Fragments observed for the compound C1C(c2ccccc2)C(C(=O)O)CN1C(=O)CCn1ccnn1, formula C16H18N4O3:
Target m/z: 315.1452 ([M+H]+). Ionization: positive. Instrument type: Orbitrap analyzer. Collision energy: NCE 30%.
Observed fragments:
strong (>30%): 129.0703 191.0823 246.1138
medium (5-30%): 81.0335 157.0653 172.0766 198.0774
